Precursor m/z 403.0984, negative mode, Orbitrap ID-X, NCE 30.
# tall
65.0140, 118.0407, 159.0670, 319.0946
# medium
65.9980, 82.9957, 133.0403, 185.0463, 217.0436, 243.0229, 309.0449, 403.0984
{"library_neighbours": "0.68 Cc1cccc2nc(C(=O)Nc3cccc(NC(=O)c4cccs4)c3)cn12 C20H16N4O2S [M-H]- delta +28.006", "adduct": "[M-H]-", "candidate_formulas": "C20H16N6O2S (+0.3 ppm), C16H27ClF2O3S2 (-0.4 ppm), C24H17FO5 (-0.8 ppm), C10H22FN6O6PS (+3.4 ppm), C15H16F4N6OS (+3.5 ppm); 98 CHNOPSFCl formulas within 5 ppm", "formula": "C20H16N6O2S", "smiles": "N(C(=O)c1cccs1)c1cccc(NC(=O)c2cnn(-c3ccccn3)c2N)c1"}
